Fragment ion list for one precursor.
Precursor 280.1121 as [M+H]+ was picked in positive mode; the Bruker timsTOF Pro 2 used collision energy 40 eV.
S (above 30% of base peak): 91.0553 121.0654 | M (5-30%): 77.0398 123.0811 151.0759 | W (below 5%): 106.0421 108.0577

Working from [M+H]+: M = 280.1121 - 1.0073 = 279.1048 Da.
Mass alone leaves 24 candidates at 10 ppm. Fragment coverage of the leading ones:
C13H17N3O2S +2.4 ppm, 100%
C8H12F3N7O -2.6 ppm, 100%
C8H18ClN7S +5.5 ppm, 100%
No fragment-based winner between C13H17N3O2S and C8H12F3N7O; C13H17N3O2S is assigned (+2.4 ppm, RDBE 7).
My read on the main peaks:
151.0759 C9H11O2+, loss of C4H7N3S
123.0811 C8H11O+, loss of C5H7N3OS
121.0654 C8H9O+, loss of C5H9N3OS
91.0553 C7H7+, loss of C6H11N3O2S; benzyl/tropylium
77.0398 C6H5+, loss of C7H13N3O2S; phenyl
Hit: N-[(2,5-dimethoxyphenyl)methyl]-5-ethyl-1,3,4-thiadiazol-2-amine, C13H17N3O2S, CCc1nnc(NCc2cc(OC)ccc2OC)s1
